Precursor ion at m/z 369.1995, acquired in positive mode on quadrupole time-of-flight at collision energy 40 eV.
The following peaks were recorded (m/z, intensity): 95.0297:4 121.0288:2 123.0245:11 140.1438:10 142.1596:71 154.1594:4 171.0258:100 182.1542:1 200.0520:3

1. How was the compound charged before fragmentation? [M+H]+
2. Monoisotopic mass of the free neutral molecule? 368.1911
3. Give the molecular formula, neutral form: C19H26F2N2O3
4. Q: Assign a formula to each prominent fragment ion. 171.0258 C8H5F2O2+; 142.1596 C9H20N+; 123.0245 C7H4FO+
5. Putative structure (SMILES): C(=O)(NCC(=O)N1CCC(C(C)(C)C)CC1)c1ccccc1OC(F)F
